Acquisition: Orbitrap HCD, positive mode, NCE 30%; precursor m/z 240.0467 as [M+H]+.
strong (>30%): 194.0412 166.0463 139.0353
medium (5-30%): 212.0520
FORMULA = C11H7F2NO3
SMILES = O=C(O)Cc1coc(-c2ccc(F)c(F)c2)n1
NAME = 2-[2-(3,4-difluorophenyl)-1,3-oxazol-4-yl]acetic acid
